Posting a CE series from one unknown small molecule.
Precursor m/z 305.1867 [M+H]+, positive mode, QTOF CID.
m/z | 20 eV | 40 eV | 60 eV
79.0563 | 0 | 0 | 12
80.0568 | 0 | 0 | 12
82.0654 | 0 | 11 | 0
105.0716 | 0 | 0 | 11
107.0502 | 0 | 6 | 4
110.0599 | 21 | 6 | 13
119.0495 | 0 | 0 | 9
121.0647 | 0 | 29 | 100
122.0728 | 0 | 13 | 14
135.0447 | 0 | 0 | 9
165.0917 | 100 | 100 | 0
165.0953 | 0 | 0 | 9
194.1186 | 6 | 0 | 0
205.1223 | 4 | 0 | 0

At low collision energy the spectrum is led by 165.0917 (C10H13O2+); at high energy, 121.0647 (C8H9O+) takes over.
1. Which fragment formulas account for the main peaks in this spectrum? 165.0917 C10H13O2+; 122.0728 C8H10O+; 121.0647 C8H9O+; 110.0599 C6H8NO+; 105.0716 C8H9+; 82.0654 C5H8N+
2. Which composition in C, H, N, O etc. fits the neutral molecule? C17H24N2O3
3. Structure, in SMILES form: COc1cc(C)c(CN(C)Cc2c(C)noc2C)cc1OC
4. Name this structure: [(4,5-dimethoxy-2-methylphenyl)methyl][(3,5-dimethyl-1,2-oxazol-4-yl)methyl]methylamine
